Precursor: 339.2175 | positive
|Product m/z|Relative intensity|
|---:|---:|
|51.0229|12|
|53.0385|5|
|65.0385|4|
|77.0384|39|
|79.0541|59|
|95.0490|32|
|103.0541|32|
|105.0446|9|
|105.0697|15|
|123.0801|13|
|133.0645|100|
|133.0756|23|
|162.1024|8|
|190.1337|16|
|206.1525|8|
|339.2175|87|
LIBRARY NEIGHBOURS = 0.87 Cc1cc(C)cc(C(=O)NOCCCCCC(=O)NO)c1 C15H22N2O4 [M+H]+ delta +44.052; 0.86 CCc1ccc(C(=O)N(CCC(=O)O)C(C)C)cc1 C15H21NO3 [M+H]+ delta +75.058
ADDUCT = [M+H]+
FORMULA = C20H26N4O
FRAGMENTS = 133.0756 C8H9N2+, 133.0645 C9H9O+, 103.0541 C8H7+, 79.0541 C6H7+, 77.0384 C6H5+
DIAGNOSTIC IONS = 77.0384 = phenyl
SMILES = CCc1ccc(C(=O)NCc2cc(C)nc(N3CCCCC3)n2)cc1
INSTRUMENT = Orbitrap ID-X, MSn scans merged into one pseudo-MS2
COLLISION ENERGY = stepped or merged NCE 20/40/45/60
